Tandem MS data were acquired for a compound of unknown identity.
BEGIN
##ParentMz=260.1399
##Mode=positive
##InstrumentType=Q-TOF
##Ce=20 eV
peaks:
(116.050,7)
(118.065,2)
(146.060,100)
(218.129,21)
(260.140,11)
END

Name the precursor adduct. [M+H]+. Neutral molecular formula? C14H17N3O2. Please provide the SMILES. c1(OC)ccc(C#N)cc1CN1CCNC(=O)CC1.
